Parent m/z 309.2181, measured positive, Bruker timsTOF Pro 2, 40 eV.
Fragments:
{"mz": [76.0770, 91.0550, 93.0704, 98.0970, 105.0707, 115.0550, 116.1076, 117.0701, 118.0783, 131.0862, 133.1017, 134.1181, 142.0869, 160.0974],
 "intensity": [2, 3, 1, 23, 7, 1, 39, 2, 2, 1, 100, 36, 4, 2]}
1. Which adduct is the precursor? [M+H]+
2. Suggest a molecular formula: C17H28N2O3
3. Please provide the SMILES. Cc1cc(C)c(CNC(=O)N(CC(C)O)C(C)CO)c(C)c1
4. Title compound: 3-(1-hydroxypropan-2-yl)-3-(2-hydroxypropyl)-1-[(2,4,6-trimethylphenyl)methyl]urea
